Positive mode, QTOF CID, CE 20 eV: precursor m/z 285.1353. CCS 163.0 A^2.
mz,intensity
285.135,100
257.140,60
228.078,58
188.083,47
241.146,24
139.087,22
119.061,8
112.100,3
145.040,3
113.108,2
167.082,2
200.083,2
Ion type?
[M+H]+
Theoretical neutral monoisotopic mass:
284.1273
Determine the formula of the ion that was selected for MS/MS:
C15H17N4O2+
Exercise: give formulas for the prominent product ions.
257.140 C14H17N4O+; 241.146 C14H17N4+; 228.078 C12H10N3O2+; 188.083 C10H10N3O+; 145.040 C8H5N2O+; 139.087 C7H11N2O+; 119.061 C7H7N2+; 112.100 C6H12N2+
m/z 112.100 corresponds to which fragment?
C6H12N2+
Neutral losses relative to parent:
CO (carbon monoxide) to 257.140
Chemical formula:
C15H16N4O2
How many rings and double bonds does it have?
10
Groups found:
amide, lactam, benzene ring, piperazine, imidazole
Molecular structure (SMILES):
O=C(c1nc2ccccc2[nH]1)N1CCN(C2CC2)C(=O)C1
